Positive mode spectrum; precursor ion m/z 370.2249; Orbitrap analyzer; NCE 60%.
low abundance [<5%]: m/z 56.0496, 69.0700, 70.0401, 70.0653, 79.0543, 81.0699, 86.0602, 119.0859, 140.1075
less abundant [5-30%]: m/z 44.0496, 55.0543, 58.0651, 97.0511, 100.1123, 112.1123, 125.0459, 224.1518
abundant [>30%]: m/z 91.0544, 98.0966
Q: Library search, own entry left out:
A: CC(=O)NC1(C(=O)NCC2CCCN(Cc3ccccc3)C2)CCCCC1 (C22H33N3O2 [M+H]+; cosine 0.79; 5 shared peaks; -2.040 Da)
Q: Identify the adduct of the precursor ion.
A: [M+H]+
Q: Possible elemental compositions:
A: C17H36FNO2S2 (+1.3 ppm), C14H29F2N5O4 (-3.1 ppm), C20H27N5O2 (+3.1 ppm), C12H31N7O4S (+4.9 ppm); 18 CHNOPSFCl formulas within 5 ppm
Q: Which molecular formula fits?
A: C20H27N5O2
Q: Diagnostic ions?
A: 91.0544 = benzyl/tropylium
Q: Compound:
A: N-{1-[2-(azepan-1-yl)-2-oxoethyl]-1H-1,2,4-triazol-3-yl}-2-phenylbutanamide
Q: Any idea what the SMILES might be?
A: CCC(C(=O)Nc1ncn(CC(=O)N2CCCCCC2)n1)c1ccccc1
